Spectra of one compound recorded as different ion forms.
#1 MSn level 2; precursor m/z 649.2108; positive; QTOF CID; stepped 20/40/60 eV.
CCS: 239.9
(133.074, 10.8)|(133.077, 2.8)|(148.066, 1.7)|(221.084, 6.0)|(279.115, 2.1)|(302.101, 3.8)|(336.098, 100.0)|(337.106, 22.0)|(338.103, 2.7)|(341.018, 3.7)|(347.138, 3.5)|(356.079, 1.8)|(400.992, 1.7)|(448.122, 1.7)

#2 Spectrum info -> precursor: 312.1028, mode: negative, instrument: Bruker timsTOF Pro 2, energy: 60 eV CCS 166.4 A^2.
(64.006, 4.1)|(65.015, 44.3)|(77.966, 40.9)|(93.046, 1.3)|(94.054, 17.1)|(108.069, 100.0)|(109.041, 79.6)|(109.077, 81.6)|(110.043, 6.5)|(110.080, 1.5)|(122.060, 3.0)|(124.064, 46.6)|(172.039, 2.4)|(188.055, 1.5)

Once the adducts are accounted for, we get 313.1108 from 649.2108 as [2M+Na]+, 313.1101 from 312.1028 as [M-H]-.
FORMULA: C13H19N3O4S
FRAGMENTS: from the [M-H]- precursor, 109.077 C6H9N2-, 108.069 C6H8N2-, 94.054 C5H6N2-, 77.966 NO2S-, 65.015 C3HN2-
SMILES: CC(C)c1nc(S(=O)(=O)N2CC3(C)CC2(C(=O)O)C3)c[nH]1
